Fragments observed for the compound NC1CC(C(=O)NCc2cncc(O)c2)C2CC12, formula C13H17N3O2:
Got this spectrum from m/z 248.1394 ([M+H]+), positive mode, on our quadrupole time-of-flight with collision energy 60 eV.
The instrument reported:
ABUNDANT (30-100%)	80.050	108.045
LESS ABUNDANT (5-30%)	68.013	77.039	78.034	79.055	81.034	96.045
LOW ABUNDANCE (0-5%)	79.019	81.071
